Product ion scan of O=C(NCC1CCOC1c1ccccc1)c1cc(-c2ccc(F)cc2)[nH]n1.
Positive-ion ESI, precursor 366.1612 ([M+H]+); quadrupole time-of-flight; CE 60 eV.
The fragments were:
masses = np.array([107.0299, 128.0626, 133.0453, 134.0406, 161.0517, 189.0463, 207.0568])
heights = np.array([4, 7, 9, 57, 8, 100, 3])
ion = ["", "", "", "", "C9H6FN2+", "C10H6FN2O+", ""]
